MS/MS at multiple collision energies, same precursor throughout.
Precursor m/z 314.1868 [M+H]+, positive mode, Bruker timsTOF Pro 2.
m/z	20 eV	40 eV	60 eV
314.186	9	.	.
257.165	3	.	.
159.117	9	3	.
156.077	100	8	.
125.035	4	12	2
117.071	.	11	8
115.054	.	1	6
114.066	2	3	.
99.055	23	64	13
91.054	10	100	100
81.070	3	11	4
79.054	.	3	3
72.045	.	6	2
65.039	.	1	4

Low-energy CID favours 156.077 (C6H10N3O2+), whereas high-energy CID favours 91.054 (C7H7+).
{"formula": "C18H23N3O2", "name": "1-methyl-3-(5-methyl-1,2-oxazol-3-yl)-1-(4-phenylcyclohexyl)urea", "smiles": "Cc1cc(NC(=O)N(C)C2CCC(c3ccccc3)CC2)no1"}
